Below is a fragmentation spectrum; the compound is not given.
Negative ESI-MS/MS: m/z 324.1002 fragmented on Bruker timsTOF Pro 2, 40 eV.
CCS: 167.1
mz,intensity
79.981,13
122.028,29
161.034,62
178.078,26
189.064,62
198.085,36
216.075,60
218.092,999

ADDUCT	[M-H]-
FORMULA	C12H18F3N3O2S
GROUPS	sulfonamide; piperidine; imidazole; trifluoromethyl
SMILES	CCCS(=O)(=O)N1CCC(c2nc(C(F)(F)F)c[nH]2)CC1
